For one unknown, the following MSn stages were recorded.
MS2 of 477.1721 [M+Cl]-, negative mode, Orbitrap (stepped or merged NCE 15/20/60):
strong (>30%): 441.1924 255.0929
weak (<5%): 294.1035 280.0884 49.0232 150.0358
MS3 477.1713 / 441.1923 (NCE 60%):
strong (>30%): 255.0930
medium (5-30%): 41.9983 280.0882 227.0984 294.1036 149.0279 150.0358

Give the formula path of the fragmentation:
C23H27ClFN4O4-, minus ClH gives C23H26FN4O4-
formula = C23H27FN4O4
smiles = Cc1[nH]c(C=C2C(=O)Nc3ccc(F)cc32)c(C)c1C(=O)NCC(O)CN1CCOCC1
